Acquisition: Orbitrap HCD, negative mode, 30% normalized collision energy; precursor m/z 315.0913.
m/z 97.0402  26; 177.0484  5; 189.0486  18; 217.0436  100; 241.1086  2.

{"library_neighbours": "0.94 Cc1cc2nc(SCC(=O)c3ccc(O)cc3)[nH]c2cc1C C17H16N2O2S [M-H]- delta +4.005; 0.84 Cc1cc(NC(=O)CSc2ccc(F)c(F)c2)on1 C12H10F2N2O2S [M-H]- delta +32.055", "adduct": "[M-H]-", "formula": "C15H16N4O2S", "fragments": "217.0436 C11H9N2OS-, 189.0486 C10H9N2S-, 97.0402 C4H5N2O-", "smiles": "Cc1cc(NC(=O)CSc2nc3cc(C)c(C)cc3[nH]2)no1"}
